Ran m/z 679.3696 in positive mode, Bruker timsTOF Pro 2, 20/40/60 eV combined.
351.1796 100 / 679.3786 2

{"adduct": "[2M+Na]+", "formula": "C18H24N4O2", "fragments": "351.1796 C18H24N4NaO2+"}
